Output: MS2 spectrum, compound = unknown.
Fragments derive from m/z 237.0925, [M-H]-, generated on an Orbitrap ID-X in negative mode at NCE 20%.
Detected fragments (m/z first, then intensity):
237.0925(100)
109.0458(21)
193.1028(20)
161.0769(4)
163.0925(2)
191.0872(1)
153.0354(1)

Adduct [M-H]- -> M = 237.0925 + 1.0073 = 238.0998 Da
For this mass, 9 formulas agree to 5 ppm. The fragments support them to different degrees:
C7H16FN4O2P +1.2 ppm, 57%
C11H17F3S -2.2 ppm, 42%
C13H15FO3 -3.1 ppm, 100%
C6H12F2N6O2 +3.3 ppm, 57%
Most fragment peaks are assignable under C13H15FO3, so it is kept (-3.1 ppm, RDBE 6).
Fragment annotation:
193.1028 C12H14FO-, loss of carbon dioxide (CO2)
161.0769 C11H10F-, loss of C2H4O3
109.0458 C7H6F-, loss of C6H8O3
Likely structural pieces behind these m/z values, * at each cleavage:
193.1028 *C1(Cc2ccc(F)cc2)CCCCO1
109.0458 *Cc1ccc(F)cc1
Pretty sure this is O=C(O)C1(Cc2ccc(F)cc2)CCCCO1 - formula checks out as C13H15FO3.
